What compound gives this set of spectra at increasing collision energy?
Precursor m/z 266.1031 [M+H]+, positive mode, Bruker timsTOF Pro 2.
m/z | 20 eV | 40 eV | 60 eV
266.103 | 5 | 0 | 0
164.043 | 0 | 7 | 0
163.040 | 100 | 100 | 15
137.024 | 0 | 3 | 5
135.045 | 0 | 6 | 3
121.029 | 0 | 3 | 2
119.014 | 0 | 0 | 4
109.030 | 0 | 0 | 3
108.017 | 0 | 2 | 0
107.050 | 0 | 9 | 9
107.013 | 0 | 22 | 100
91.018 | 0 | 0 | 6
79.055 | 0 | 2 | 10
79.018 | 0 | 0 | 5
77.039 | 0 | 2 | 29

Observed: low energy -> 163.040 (C9H7O3+) base peak; high energy -> 107.013 (C6H3O2+) base peak.
1. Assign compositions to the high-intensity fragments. 163.040 C9H7O3+, 107.013 C6H3O2+, 79.055 C6H7+, 77.039 C6H5+
2. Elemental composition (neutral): C13H15NO5
3. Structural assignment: O=C(O)CCCNC(=O)c1cccc2c1OCCO2
